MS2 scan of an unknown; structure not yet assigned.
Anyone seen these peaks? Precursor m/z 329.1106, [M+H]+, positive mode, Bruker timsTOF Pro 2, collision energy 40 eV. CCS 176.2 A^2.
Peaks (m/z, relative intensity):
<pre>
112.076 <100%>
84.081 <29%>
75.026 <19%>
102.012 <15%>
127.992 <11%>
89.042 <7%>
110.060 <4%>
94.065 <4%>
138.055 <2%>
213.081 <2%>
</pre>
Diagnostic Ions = 84.081 = tetrahydropyridinium (piperidine type)
Formula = C13H20N4O2S2
Groups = amide; thioether; piperidine
Smiles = CSC(C)CC(=O)N1CCC(C(=O)Nc2nncs2)CC1
